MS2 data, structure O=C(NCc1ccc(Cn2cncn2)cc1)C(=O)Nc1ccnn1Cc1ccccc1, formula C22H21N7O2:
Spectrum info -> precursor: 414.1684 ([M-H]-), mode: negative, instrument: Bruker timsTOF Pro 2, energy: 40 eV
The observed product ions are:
+++ (>30%): 81.034,172.088
++ (5-30%): 68.026,94.042,118.066,131.062,158.073,170.072
+ (<5%): 182.072
